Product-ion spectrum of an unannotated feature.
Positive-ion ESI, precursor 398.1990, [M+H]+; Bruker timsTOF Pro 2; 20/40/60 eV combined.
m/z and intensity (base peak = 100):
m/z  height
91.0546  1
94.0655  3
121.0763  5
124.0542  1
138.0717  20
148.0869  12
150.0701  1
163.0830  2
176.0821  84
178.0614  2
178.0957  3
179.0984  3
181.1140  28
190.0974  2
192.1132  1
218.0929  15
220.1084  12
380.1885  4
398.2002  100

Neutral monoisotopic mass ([M+H]+): 398.1990 - 1.0073 = 397.1917 Da
Only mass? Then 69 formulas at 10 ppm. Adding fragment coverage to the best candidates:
C21H24FN5O2 +0.8 ppm, 95%
C18H25F2N5O3 -2.1 ppm, 94%
C19H29FN3O3P -3.4 ppm, 93%
C20H29ClFN3O2 -3.8 ppm, 93%
The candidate C21H24FN5O2 wins on explained fragment intensity; error +0.8 ppm, RDBE 12.
Consistent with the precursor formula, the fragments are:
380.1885 C21H23FN5O+, loss of water (H2O)
220.1084 C11H14N3O2+, loss of C10H11FN2
218.0929 C11H12N3O2+, loss of C10H13FN2
181.1140 C10H14FN2+, loss of C11H11N3O2
179.0984 C10H12FN2+, loss of C11H13N3O2
176.0821 C9H10N3O+, loss of C12H15FN2O
148.0869 C8H10N3+, loss of C13H15FN2O2
138.0717 C8H9FN+, loss of C13H16N4O2
121.0763 C7H9N2+, loss of C14H16FN3O2
Fragment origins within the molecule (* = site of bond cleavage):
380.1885 *c1cc2nc(C)c(CCC(=O)N3CCN(c4ccccc4F)CC3)c(C)n2n1
220.1084 *C(=O)CCc1c(C)nc2cc(O)nn2c1C
218.0929 *C(=O)CCc1c(C)nc2cc(O)nn2c1C
181.1140 *N1CCN(c2ccccc2F)CC1
Best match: 1-[4-(2-fluorophenyl)piperazin-1-yl]-3-{2-hydroxy-5,7-dimethylpyrazolo[1,5-a]pyrimidin-6-yl}propan-1-one (C21H24FN5O2), SMILES Cc1nc2cc(O)nn2c(C)c1CCC(=O)N1CCN(c2ccccc2F)CC1
